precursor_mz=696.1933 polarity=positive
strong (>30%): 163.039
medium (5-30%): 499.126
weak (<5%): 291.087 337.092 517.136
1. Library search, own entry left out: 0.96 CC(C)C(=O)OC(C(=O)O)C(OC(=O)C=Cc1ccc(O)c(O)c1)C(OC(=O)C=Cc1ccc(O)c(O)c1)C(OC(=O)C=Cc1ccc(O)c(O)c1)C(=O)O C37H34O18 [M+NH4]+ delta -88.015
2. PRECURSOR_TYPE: [M+NH4]+
3. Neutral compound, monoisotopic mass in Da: 678.1585
4. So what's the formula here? C34H30O15
5. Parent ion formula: C34H34NO15+
6. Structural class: Organic oxygen compounds > Organooxygen compounds > Alcohols and polyols
7. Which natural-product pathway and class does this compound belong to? Shikimates and Phenylpropanoids > Phenylpropanoids (C6-C3)
8. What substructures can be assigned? carboxylic acid; ester; phenol; alcohol; benzene ring
9. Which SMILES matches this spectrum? C1(OC(=O)C=Cc2ccc(O)c(O)c2)CC(O)(C(=O)O)CC(OC(=O)C=Cc2ccc(O)c(O)c2)C1OC(=O)C=Cc1ccc(O)c(O)c1
10. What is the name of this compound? 3,4,5-tricaffeoylquinic acid
11. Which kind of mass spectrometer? Orbitrap ID-X
12. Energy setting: NCE 15
